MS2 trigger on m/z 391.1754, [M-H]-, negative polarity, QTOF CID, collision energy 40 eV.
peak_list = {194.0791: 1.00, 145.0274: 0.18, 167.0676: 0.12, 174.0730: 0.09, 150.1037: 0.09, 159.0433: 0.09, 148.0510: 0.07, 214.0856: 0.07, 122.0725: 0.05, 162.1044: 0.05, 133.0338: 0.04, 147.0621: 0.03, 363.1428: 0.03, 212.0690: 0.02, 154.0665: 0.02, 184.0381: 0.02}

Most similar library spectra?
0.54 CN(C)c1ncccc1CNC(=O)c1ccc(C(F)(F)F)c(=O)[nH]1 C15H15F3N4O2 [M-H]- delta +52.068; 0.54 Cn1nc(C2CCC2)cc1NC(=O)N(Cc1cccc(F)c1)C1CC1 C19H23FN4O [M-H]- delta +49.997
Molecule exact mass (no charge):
392.1824
Formulas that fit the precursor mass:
C20H23F3N4O (+0.7 ppm), C23H22F2N4 (+3.6 ppm), C16H32Cl2F2N2O2 (+4.6 ppm), C17H24N6O5 (+4.7 ppm); 93 CHNOPSFCl formulas within 10 ppm
Deduce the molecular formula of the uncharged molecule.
C20H23F3N4O
Which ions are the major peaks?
214.0856 C11H11F3N-, 194.0791 C11H10F2N-, 174.0730 C11H9FN-, 159.0433 C8H6F3-, 150.1037 C8H12N3-, 148.0510 C7H6N3O-, 145.0274 C7H4F3-, 122.0725 C6H8N3-
Connectivity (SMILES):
Cn1nc(C2CCC2)cc1NC(=O)N(Cc1ccc(C(F)(F)F)cc1)C1CC1
